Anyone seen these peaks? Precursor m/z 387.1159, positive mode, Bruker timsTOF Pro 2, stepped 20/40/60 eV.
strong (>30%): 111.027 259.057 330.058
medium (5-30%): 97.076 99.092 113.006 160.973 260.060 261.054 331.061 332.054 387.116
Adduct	[M+H]+
Formula	C15H22N4O4S2
Groups	amide; imide; tertiary amine; sulfonamide; urea; piperazine; thiophene
Smiles	Cc1ccc(S(=O)(=O)N2CCN(CC(=O)NC(=O)NC3CC3)CC2)s1
